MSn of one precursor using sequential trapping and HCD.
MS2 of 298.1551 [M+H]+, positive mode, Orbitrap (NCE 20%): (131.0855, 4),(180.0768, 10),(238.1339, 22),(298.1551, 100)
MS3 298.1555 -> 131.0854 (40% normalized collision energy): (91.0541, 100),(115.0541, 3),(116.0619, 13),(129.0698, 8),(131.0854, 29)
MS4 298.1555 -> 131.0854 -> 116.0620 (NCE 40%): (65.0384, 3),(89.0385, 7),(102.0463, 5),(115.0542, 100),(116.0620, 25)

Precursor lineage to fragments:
C17H20N3O2+ -(C7H9N3O2)-> C10H11+ -(CH3)-> C9H8+
{"formula": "C17H19N3O2", "smiles": "COC(=O)c1cc(C)nc(N2CCC(c3ccccc3)C2)n1"}
